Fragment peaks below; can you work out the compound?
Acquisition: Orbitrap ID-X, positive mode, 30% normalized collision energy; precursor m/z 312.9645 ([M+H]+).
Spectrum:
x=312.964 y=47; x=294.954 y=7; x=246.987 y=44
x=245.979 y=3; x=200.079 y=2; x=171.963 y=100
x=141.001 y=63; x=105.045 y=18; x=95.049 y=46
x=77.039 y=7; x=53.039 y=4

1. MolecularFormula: C11H9BrN2O2S
2. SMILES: O=S(=O)(Nc1ccc(Br)cn1)c1ccccc1
